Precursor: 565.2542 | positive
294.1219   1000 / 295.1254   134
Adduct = [2M+Na]+
Formula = C15H17N3O2
Rdbe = 9
Instrument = Bruker timsTOF Pro 2
Collision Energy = 20 eV
Ccs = 241.8
